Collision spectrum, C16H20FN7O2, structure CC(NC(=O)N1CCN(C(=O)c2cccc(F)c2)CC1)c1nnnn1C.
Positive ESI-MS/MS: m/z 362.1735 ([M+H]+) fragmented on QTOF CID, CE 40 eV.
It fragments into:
**small peaks (≤ 5 %)** 192.083 [C11H11FNO+],235.089 [C12H12FN2O2+]
**mid-size peaks (5–30 %)** 95.030 [C6H4F+],111.056,113.046,154.073,166.067 [C9H9FNO+],209.110 [C11H14FN2O+]
**big peaks (> 30 %)** 123.025 [C7H4FO+]
